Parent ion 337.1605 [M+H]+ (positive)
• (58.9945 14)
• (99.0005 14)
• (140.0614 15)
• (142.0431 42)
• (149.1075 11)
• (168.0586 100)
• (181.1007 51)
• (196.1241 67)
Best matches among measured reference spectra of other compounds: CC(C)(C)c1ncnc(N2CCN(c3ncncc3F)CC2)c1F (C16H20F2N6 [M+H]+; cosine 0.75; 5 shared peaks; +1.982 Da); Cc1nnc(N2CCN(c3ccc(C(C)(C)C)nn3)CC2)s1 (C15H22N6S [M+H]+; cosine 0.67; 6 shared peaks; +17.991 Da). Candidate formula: C15H21FN6S. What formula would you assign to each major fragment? 196.1241 C10H15FN3+, 168.0586 C7H10N3S+, 142.0431 C5H8N3S+, 140.0614 C6H7FN3+, 99.0005 C3H3N2S+. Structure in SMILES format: CC(C)(C)c1ncnc(N2CCN(c3nnc(C)s3)CC2)c1F. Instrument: Orbitrap ID-X. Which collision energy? 60% (normalized).
